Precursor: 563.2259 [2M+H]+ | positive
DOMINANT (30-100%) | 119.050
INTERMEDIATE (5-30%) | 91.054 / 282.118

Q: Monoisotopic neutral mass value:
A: 281.1086
Q: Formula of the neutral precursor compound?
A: C14H19NO3S
Q: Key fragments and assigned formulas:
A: 119.050 C8H7O+, 91.054 C7H7+
Q: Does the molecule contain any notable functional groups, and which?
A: amide; sulfone; benzene ring
Q: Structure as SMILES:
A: Cc1ccc(C(=O)N(C)C2(C)CCS(=O)(=O)C2)cc1
Q: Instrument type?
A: Bruker timsTOF Pro 2
Q: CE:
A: 40 eV
Q: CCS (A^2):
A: 221.1
